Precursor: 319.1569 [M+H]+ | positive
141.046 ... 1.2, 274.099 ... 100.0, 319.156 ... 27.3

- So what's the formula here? C16H19FN4O2
- Determine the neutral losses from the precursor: C2H7N (dimethylamine or ethylamine) to 274.099
- What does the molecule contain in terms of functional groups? amide; benzene ring; pyrazole
- What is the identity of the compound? N-[5-(dimethylcarbamoyl)-2-methylphenyl]-1-(2-fluoroethyl)-1H-pyrazole-4-carboxamide
- Canonical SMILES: Cc1ccc(C(=O)N(C)C)cc1NC(=O)c1cnn(CCF)c1
- Instrument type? Bruker timsTOF Pro 2
- Which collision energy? 20 eV
- CCS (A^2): 181.9
